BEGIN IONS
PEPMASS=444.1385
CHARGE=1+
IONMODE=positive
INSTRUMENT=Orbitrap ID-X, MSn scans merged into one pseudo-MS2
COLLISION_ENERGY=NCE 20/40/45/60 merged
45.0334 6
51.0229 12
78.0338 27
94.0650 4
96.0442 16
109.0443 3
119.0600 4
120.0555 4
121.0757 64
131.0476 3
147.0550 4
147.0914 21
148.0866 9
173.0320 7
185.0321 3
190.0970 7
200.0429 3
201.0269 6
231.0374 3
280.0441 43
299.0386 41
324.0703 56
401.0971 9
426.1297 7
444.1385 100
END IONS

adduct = [M+H]+
neutral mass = 443.1318
precursor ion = C20H17F3N7O2+
fragments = 324.0703 C13H9F3N5O2+; 299.0386 C14H5F2N4O2+; 280.0441 C11H5F3N5O+; 121.0757 C7H9N2+; 78.0338 C5H4N+
formula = C20H16F3N7O2
rdbe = 15
groups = amide, pyridine, piperazine, furan, pyrimidine, trifluoromethyl
smiles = O=C(c1nc2nc(-c3ccco3)cc(C(F)(F)F)n2n1)N1CCN(c2ccccn2)CC1
name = 1-[5-(FURAN-2-YL)-7-(TRIFLUOROMETHYL)-[1,2,4]TRIAZOLO[1,5-A]PYRIMIDINE-2-CARBONYL]-4-(PYRIDIN-2-YL)PIPERAZINE
